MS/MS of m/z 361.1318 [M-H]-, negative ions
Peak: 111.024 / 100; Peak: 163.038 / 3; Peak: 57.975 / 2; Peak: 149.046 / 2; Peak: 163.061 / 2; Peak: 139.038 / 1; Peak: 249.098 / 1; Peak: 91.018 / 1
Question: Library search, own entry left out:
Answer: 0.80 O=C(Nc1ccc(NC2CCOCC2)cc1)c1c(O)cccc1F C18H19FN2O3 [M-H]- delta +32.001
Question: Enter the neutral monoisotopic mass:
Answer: 362.1390
Question: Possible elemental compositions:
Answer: C17H19FN4O4 (+0.1 ppm), C18H23N2O4P (-1.3 ppm), C14H28F2O4S2 (-1.7 ppm), C20H18N4O3 (+3.3 ppm), C10H16F2N10O3 (+4.4 ppm); 50 CHNOPSFCl formulas within 5 ppm
Question: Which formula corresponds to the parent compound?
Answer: C17H19FN4O4
Question: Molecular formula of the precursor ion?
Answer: C17H18FN4O4-
Question: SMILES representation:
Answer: Cn1ncc(NC(=O)COc2ccc(F)cc2)c(N2CCOCC2)c1=O
Question: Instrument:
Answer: Orbitrap ID-X
Question: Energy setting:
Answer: NCE 60%
